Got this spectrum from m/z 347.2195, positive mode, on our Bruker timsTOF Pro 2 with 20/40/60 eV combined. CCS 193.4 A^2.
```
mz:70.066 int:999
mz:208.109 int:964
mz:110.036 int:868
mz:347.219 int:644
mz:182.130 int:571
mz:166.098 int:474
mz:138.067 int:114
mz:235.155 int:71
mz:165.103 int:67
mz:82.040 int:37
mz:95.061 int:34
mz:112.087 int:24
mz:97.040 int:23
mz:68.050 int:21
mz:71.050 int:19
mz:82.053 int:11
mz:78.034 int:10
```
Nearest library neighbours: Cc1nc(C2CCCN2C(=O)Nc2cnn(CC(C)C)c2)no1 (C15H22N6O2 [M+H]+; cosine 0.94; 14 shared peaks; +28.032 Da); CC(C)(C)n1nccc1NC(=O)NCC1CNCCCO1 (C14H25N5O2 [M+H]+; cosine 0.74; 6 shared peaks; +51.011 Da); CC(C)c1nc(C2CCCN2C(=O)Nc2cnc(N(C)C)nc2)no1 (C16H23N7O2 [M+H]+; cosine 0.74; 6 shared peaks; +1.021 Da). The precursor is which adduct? [M+H]+. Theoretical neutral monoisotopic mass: 346.2117. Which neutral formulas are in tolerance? C17H26N6O2 (+1.4 ppm), C15H25F3N6 (+8.5 ppm), C14H27F5N4 (-9.7 ppm); 28 CHNOPSFCl formulas within 10 ppm. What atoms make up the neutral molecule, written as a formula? C17H26N6O2. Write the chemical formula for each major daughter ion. 235.155 C12H19N4O+, 208.109 C10H14N3O2+, 182.130 C9H16N3O+, 166.098 C8H12N3O+, 165.103 C9H13N2O+, 138.067 C6H8N3O+, 110.036 C4H4N3O+, 70.066 C4H8N+. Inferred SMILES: CC(C)Cn1cc(NC(=O)N2CCCC2c2noc(C(C)C)n2)cn1.
